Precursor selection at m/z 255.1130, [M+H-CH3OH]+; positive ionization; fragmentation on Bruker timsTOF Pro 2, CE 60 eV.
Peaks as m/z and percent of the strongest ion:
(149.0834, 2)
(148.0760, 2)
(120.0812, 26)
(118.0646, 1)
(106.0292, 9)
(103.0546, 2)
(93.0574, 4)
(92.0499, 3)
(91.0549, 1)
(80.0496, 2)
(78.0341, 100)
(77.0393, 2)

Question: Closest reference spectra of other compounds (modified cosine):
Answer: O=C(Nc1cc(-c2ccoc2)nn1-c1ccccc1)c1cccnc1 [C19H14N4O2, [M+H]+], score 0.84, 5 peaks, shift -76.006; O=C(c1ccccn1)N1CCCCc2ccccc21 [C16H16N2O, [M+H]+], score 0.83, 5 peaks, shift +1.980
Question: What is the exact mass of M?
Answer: 286.1317
Question: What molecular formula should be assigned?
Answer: C16H18N2O3
Question: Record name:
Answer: 3-{2-[5-(methoxymethyl)furan-2-yl]pyrrolidine-1-carbonyl}pyridine
Question: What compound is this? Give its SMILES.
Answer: COCc1ccc(C2CCCN2C(=O)c2cccnc2)o1
